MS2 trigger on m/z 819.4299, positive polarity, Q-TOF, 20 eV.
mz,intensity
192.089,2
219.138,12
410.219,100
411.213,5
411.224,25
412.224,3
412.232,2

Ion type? [2M+H]+. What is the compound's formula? C22H27N5O3. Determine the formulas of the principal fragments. 410.219 C22H28N5O3+; 219.138 C14H19O2+. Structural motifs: amide, methoxy, benzene ring, pyrimidine. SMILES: COc1cc(C(C)NC(=O)c2nc3nc(C)cc(C)n3n2)ccc1OC1CCCC1.
